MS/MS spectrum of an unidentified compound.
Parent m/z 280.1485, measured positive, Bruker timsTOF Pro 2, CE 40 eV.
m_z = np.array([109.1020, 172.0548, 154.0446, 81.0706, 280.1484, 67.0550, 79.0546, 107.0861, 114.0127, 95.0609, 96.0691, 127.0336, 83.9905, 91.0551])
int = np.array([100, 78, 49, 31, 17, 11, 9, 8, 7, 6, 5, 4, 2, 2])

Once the [M+H]+ adduct is accounted for, M = 280.1485 - 1.0073 = 279.1412 Da.
17 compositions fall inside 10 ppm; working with C14H21N3OS (+2.5 ppm; RDBE 6).
Subformula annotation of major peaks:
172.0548 C6H10N3OS+, loss of C8H12
154.0446 C6H8N3S+, loss of C8H14O
114.0127 C3H4N3S+, loss of C11H18O
109.1020 C8H13+, loss of C6H9N3OS
107.0861 C8H11+, loss of C6H11N3OS
81.0706 C6H9+, loss of C8H13N3OS
79.0546 C6H7+, loss of C8H15N3OS
67.0550 C5H7+, loss of C9H15N3OS
Answer: C14H21N3OS, C1CC1n1c(CO)nnc1SCC12CCC(CC1)C2
